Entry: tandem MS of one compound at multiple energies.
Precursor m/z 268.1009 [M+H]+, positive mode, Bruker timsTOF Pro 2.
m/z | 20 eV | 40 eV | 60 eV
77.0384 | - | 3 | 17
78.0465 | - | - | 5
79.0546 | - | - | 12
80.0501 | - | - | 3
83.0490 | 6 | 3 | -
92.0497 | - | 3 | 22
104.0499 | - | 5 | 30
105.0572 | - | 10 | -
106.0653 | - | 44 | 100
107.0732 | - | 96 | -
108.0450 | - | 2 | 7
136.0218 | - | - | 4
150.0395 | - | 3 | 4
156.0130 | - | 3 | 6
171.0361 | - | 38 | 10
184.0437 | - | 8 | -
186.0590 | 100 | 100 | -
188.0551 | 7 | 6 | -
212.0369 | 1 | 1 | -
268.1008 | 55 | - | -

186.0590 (C8H12NO2S+) rules the low-energy spectrum, and 106.0653 (C7H8N+) rules the high-energy one.
{"fragments": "186.0590 C8H12NO2S+; 171.0361 C7H9NO2S+; 107.0732 C7H9N+; 106.0653 C7H8N+; 105.0572 C7H7N+; 104.0499 C7H6N+; 92.0497 C6H6N+; 79.0546 C6H7+", "formula": "C13H17NO3S", "smiles": "CN(C(=O)CCC=C)c1ccccc1S(C)(=O)=O"}
